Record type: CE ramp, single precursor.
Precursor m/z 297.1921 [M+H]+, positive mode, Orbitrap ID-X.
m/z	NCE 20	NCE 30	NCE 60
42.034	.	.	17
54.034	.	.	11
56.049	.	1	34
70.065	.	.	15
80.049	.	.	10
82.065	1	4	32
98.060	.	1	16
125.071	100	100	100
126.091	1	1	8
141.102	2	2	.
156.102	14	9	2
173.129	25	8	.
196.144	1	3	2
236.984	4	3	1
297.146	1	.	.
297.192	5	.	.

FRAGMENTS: 173.129 C8H17N2O2+, 156.102 C8H14NO2+, 125.071 C6H9N2O+, 98.060 C5H8NO+, 82.065 C5H8N+, 80.049 C5H6N+, 70.065 C4H8N+, 56.049 C3H6N+
FORMULA: C14H24N4O3
SMILES: CON1CCC(CC(=O)NC(C)c2nn(C)cc2O)CC1
